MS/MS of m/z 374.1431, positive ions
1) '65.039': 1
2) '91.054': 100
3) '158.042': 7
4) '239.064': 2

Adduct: [M+H]+
Formula: C18H17F2N5O2
Smiles: O=C(c1cccc(OCC(F)F)n1)N(Cc1ccccc1)Cc1c[nH]nn1
Instrument: Bruker timsTOF Pro 2
Collision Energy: 40 eV
Ccs: 183.1
